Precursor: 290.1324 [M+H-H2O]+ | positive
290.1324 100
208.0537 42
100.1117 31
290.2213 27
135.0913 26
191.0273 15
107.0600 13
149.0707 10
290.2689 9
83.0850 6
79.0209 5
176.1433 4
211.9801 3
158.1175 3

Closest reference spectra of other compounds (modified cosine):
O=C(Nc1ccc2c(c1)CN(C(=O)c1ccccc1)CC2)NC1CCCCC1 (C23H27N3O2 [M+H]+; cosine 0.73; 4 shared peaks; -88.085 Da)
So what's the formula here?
C15H21N3O2S
What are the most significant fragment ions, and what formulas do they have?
208.0537 C9H10N3OS+, 135.0913 C8H11N2+, 100.1117 C6H14N+
SMILES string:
C(C)(C)(NC(=O)c1cc(-c2csc(C)n2)c[nH]1)C(C)(C)O
Instrument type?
Orbitrap ID-X
Energy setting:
20% (normalized)
